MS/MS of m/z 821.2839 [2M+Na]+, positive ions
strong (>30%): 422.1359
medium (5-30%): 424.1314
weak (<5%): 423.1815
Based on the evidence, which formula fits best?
C20H22ClN5O2
Instrument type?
Bruker timsTOF Pro 2
Energy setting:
20 eV
CCS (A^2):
290.1
